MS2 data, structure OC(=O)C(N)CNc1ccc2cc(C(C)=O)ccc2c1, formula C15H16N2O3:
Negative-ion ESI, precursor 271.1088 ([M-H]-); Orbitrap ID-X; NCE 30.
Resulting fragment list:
30-100%: [184.076 [C12H10NO-]]
5-30%: [74.024 [C2H4NO2-], 271.108 [C15H15N2O3-]]
